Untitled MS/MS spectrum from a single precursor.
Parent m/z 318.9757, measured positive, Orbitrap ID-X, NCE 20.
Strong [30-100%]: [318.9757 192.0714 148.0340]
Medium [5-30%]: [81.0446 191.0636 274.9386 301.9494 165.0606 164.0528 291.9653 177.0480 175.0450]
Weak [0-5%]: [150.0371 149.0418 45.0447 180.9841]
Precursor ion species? [M+H]+
Neutral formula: C10H11IN2S
SMILES: N1C=CC(c2c(C)sc(C)c2I)N=C1
Compound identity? 6-(4-iodo-2,5-dimethyl-3-thienyl)-1,6-dihydropyrimidine
